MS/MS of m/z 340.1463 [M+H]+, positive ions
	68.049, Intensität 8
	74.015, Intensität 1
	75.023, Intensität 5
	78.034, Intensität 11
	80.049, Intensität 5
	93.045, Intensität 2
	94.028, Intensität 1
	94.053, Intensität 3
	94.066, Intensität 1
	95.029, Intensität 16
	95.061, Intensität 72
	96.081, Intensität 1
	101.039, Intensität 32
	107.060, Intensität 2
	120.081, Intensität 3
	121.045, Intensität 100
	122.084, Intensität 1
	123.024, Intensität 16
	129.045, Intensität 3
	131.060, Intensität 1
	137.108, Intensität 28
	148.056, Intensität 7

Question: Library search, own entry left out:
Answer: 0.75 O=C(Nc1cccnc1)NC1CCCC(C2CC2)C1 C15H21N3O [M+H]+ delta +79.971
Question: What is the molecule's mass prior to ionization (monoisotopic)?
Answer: 339.1383
Question: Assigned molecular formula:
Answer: C19H18FN3O2
Question: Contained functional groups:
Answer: amide; benzene ring; pyridine; aryl fluoride
Question: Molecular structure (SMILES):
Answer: CC(C)N(C(=O)Cc1coc(-c2ccc(F)cc2)n1)c1cccnc1
Question: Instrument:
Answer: Bruker timsTOF Pro 2
Question: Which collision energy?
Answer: 60 eV
Question: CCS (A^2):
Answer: 183.4
